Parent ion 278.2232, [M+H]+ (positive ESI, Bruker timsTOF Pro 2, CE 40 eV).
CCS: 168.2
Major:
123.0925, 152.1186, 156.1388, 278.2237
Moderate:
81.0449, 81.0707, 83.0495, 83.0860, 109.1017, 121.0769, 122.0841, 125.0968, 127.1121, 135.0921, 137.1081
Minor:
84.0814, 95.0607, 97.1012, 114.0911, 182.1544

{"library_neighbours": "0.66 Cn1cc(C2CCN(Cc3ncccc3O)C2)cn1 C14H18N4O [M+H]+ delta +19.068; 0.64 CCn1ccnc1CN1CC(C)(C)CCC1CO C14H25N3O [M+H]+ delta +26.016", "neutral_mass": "277.2154", "formula": "C16H27N3O", "fragments": "156.1388 C9H18NO+, 152.1186 C8H14N3+, 135.0921 C8H11N2+, 123.0925 C7H11N2+, 121.0769 C7H9N2+, 109.1017 C8H13+, 83.0860 C6H11+, 83.0495 C5H7O+", "smiles": "CC(CC1CCOCC1)NCC1CCc2nccn2C1", "name": "({5H,6H,7H,8H-imidazo[1,2-a]pyridin-6-yl}methyl)[1-(oxan-4-yl)propan-2-yl]amine"}
